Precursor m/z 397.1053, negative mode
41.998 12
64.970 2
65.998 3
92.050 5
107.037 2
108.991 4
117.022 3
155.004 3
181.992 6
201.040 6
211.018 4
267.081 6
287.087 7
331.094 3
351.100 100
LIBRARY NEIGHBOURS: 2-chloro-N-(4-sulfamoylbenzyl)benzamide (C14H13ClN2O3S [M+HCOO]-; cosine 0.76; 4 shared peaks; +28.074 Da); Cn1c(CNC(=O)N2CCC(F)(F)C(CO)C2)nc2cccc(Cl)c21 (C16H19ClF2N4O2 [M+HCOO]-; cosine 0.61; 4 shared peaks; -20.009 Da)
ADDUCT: [M+HCOO]-
FORMULA: C14H19F3N2O3S
FRAGMENTS: 351.100 C14H18F3N2O3S-; 287.087 C12H16FN2O3S-; 41.998 CNO-
DIAGNOSTIC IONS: 41.998 = cyanate
SMILES: CCCCN(C)S(=O)(=O)c1ccc(NC(=O)CC(F)(F)F)cc1
INSTRUMENT: Orbitrap ID-X, MSn scans merged into one pseudo-MS2
COLLISION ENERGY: merged NCE 20/30/40/60
